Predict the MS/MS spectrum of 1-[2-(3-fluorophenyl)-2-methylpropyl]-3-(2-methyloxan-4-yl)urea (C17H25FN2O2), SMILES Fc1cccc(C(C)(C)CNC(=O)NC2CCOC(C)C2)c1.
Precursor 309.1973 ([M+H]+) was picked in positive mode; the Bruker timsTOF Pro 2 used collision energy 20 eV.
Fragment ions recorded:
309.198; 0.21 | 211.125; 0.19
168.119; 0.05 | 116.107; 1.00
99.081; 0.18 | 81.070; 0.11
74.061; 0.02
Ion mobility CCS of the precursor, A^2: 169.4
